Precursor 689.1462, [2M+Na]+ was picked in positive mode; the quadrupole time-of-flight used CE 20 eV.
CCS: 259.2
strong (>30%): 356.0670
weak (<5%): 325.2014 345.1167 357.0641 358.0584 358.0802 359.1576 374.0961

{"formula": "C15H15N3O4S", "precursor_ion": "C30H30N6NaO8S2+"}
